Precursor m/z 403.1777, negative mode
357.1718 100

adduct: [M+HCOO]-
formula: C22H22N4O
groups: amide, nitrile, benzene ring, piperidine, imidazole
smiles: c1ccc2nc(CC3CCN(C(=O)c4ccc(C#N)cc4C)CC3)[nH]c2c1
name: 4-{4-[(1H-1,3-benzodiazol-2-yl)methyl]piperidine-1-carbonyl}-3-methylbenzonitrile
instrument: Orbitrap ID-X
collision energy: NCE 15
